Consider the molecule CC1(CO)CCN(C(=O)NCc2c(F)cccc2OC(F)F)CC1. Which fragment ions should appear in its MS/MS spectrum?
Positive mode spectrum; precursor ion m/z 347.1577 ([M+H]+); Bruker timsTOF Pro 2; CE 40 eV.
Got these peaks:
(70.0652,13%) [C4H8N+] (83.0856,17%) [C6H11+] (95.0858,10%) [C7H11+] (112.1122,44%) [C7H14N+] (127.0355,11%) [C7H5F2+] (130.1229,100%) [C7H16NO+] (156.1019,10%) [C8H14NO2+] (175.0365,15%) [C8H6F3O+]
